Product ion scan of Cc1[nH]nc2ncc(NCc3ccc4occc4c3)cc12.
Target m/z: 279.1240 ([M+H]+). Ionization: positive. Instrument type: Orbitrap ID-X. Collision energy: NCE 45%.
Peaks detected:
│ mz │ Abund % │ Annotation │
│ 121.063 │ 5 │  │
│ 131.049 │ 100 │ C9H7O+ │
│ 148.074 │ 27 │ C7H8N4+ │
│ 161.082 │ 2 │ C8H9N4+ │
│ 279.124 │ 3 │ C16H15N4O+ │
